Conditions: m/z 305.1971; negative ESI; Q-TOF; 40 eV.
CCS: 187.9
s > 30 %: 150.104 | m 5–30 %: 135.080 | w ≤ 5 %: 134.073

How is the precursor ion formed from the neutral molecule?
[M-H]-
Elemental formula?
C16H26N4O2
Propose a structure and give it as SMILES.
CC(NC(=O)Nc1cnc(C(C)(C)C)nc1)C1CCOCC1
